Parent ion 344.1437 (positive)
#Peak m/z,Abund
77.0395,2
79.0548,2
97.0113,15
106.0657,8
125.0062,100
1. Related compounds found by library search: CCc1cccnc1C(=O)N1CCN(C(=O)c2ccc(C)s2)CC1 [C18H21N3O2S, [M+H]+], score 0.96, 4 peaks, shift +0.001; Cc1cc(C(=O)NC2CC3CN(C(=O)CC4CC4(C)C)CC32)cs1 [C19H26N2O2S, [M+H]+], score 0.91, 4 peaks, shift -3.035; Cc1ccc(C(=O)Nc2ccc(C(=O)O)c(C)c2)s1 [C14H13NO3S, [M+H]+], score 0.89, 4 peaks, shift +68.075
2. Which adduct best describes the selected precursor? [M+H]+
3. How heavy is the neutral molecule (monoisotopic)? 343.1354
4. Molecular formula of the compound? C18H21N3O2S
5. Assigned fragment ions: 125.0062 C6H5OS+; 106.0657 C7H8N+; 97.0113 C5H5S+
6. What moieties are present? amide; pyridine; piperazine; thiophene
7. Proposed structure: CCc1ccnc(C(=O)N2CCN(C(=O)c3ccc(C)s3)CC2)c1
8. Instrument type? Bruker timsTOF Pro 2
9. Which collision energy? 60 eV
10. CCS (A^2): 180.7
